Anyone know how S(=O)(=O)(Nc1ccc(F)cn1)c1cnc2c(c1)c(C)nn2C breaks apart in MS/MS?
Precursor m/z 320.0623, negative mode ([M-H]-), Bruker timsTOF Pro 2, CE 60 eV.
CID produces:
s > 30 %: 111.036 | m 5–30 %: 84.025, 91.030, 192.057, 220.063, 240.068 | w ≤ 5 %: 89.014, 147.044
